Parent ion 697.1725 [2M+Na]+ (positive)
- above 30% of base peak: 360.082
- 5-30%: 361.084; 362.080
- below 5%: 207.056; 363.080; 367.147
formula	C15H19N3O2S2
fragments	207.056 C8H12N2NaOS+
smiles	Cc1csc(C2COCCN2C(=O)NCc2ccc(C)s2)n1
instrument	Bruker timsTOF Pro 2
collision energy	40 eV
ccs	247.9
